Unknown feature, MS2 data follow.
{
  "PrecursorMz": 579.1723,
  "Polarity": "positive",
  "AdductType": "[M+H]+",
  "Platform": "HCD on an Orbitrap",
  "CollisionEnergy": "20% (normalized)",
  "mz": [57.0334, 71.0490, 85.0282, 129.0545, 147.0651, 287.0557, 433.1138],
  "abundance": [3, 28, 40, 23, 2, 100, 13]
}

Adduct [M+H]+ -> M = 579.1723 - 1.0073 = 578.1650 Da
Neutral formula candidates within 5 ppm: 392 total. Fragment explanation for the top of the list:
C19H28FN8O10P 0.0 ppm, 100%
C24H22F4N8O5 +0.2 ppm, 100%
C28H26N4O10 +0.2 ppm, 100%
C27H30O14 +2.5 ppm, 100%
Coverage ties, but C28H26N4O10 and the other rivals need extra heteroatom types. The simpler C27H30O14 is right (+2.5 ppm; RDBE 13).
Given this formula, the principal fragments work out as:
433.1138 C21H21O10+, loss of an anhydro-deoxyhexose (C6H10O4)
287.0557 C15H11O6+, loss of C12H20O8
129.0545 C6H9O3+, loss of C21H22O11
85.0282 C4H5O2+, loss of C23H26O12
71.0490 C4H7O+, loss of C23H24O13
Annotated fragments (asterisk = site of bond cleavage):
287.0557 *Oc1cc(O)c2c(=O)c(O*)c(-c3ccc(O)cc3)oc2c1
Predicted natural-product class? Shikimates and Phenylpropanoids / Flavonoids
Where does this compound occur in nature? Arabidopsis thaliana, Chenopodiastrum murale, Justicia spicigera and others
The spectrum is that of Kaempferitrin, C27H30O14, SMILES CC1OC(Oc2cc(O)c3c(=O)c(OC4OC(C)C(O)C(O)C4O)c(-c4ccc(O)cc4)oc3c2)C(O)C(O)C1O.
